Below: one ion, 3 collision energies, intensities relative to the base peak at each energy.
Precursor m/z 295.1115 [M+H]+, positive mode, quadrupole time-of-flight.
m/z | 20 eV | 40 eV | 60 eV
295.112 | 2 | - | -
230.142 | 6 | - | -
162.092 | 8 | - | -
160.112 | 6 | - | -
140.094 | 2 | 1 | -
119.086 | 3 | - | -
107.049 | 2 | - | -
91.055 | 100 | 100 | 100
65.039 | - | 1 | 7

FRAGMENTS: 91.055 C7H7+
FORMULA: C14H18N2O3S
SMILES: CC(C)c1noc(C(C)S(=O)(=O)Cc2ccccc2)n1
